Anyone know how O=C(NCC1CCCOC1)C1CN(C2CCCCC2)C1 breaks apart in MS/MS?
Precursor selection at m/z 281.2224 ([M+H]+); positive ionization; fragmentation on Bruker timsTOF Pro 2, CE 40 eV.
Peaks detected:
tall (30-100%): 112.112 [C7H14N+] / 170.118 [C9H16NO2+] | medium (5-30%): 81.071 [C6H9+] / 83.086 [C6H11+] / 84.045 [C4H6NO+] / 98.097 [C6H12N+] / 99.081 [C6H11O+] / 116.107 [C6H14NO+] / 199.145 [C10H19N2O2+] / 281.223 [C16H29N2O2+] | short (0-5%): 79.055 [C6H7+] / 97.065 [C6H9O+] / 110.096 [C7H12N+] / 128.107 [C7H14NO+] / 152.107 [C9H14NO+]
